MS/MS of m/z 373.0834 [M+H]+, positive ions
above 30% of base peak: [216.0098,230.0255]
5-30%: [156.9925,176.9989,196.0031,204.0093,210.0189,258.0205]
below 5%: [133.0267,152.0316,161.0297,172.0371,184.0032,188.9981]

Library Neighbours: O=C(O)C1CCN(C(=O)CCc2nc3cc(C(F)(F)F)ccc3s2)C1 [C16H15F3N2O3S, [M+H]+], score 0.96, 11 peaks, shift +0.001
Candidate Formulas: C16H15F3N2O3S (+1.5 ppm), C14H17F5N2S2 (+2.1 ppm), C11H21F4O5PS (-6.0 ppm); 169 CHNOPSFCl formulas within 10 ppm
Formula: C16H15F3N2O3S
Fragments: 258.0205 C11H7F3NOS+
Groups: carboxylic acid, amide, benzene ring, pyrrolidine, thiazole, trifluoromethyl
Smiles: O=C(O)C1CCCN1C(=O)CCc1nc2cc(C(F)(F)F)ccc2s1
Instrument: Bruker timsTOF Pro 2
Collision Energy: 60 eV
Ccs: 181.3
